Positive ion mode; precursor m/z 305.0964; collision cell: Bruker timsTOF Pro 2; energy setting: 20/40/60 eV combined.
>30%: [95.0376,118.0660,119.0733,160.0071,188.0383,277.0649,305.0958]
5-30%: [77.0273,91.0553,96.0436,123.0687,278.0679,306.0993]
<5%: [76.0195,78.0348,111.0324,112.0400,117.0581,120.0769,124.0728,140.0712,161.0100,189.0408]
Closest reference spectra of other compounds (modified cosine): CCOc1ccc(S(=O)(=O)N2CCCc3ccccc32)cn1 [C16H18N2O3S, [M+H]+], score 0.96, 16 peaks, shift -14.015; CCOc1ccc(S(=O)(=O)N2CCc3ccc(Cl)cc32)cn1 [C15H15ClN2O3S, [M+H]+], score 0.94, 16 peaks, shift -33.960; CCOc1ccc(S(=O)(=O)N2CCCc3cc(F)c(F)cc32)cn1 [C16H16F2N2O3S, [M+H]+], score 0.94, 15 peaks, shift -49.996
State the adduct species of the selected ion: [M+H]+
Formula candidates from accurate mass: C15H14ClFN4 (+0.1 ppm), C15H16N2O3S (+3.2 ppm), C10H17ClN6OS (+6.0 ppm); 60 CHNOPSFCl formulas within 10 ppm
Molecular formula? C15H16N2O3S
Which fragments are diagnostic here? 91.0553 = benzyl/tropylium
Can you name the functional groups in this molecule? aniline nitrogen; sulfonamide; benzene ring; pyridine
Structure, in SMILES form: CCOc1ccc(S(=O)(=O)N2CCc3ccccc32)cn1
